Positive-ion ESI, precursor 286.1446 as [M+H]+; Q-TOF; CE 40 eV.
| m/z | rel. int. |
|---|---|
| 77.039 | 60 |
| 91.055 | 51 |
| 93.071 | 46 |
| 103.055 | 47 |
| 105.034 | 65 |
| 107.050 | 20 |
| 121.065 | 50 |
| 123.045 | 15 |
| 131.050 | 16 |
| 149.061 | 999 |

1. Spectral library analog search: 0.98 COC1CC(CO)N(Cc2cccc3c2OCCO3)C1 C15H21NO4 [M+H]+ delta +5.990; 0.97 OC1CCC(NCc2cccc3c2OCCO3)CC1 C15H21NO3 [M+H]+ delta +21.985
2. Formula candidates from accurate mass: C14H20FNO4 (-1.1 ppm), C8H21FN5O3P (+2.5 ppm), C17H19NO3 (+2.9 ppm), C14H23NO3S (-8.9 ppm); 24 CHNOPSFCl formulas within 10 ppm
3. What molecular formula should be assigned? C17H19NO3
4. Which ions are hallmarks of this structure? 91.055 = benzyl/tropylium; 77.039 = phenyl
5. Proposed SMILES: OCc1cccc(CNCc2cccc3c2OCCO3)c1
